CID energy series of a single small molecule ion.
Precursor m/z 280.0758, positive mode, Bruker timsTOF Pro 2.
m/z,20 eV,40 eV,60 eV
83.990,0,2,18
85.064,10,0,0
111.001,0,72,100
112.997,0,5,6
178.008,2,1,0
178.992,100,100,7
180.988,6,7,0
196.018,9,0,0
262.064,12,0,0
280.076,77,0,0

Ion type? [M+H]+. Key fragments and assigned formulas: 262.064 C12H12N3O2S+, 178.992 C7H3N2O2S+. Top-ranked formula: C12H13N3O3S. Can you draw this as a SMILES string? O=C(NCC1CCCO1)c1cnc2sccn2c1=O. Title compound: 5-oxo-N-[(oxolan-2-yl)methyl]-5H-[1,3]thiazolo[3,2-a]pyrimidine-6-carboxamide.
